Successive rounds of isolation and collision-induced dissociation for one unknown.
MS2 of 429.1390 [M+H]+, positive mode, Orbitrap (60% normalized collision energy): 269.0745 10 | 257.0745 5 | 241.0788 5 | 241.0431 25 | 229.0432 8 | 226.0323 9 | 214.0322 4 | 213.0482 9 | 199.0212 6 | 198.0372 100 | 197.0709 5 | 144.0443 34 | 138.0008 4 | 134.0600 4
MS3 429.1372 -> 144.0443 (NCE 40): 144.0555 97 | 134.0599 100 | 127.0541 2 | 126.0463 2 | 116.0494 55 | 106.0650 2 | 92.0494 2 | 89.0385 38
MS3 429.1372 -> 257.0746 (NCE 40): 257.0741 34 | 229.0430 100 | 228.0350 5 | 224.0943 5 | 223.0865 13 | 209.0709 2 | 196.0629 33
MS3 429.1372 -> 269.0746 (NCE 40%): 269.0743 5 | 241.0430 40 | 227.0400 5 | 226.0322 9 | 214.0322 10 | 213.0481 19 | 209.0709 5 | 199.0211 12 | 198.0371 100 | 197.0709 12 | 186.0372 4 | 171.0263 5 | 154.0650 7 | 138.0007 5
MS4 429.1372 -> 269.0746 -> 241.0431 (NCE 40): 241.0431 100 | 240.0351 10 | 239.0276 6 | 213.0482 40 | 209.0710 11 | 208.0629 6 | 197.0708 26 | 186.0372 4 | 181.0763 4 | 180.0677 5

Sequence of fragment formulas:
C24H21N4O2S+ -(C15H15N3OS)-> C9H6NO+
C24H21N4O2S+ -(C10H8N2O)-> C14H13N2OS+
C24H21N4O2S+ -(C9H8N2O)-> C15H13N2OS+ -(C2H4)-> C13H9N2OS+
Proposed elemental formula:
C24H20N4O2S
Identity:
N-[(6-ETHYL-5-OXO-5,6-DIHYDROPYRIDO[2,3-B][1,5]BENZOTHIAZEPIN-9-YL)METHYL]-1H-INDOLE-4-CARBOXAMIDE
Give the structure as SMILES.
CCN1C(=O)c2cccnc2Sc2cc(CNC(=O)c3cccc4[nH]ccc34)ccc21
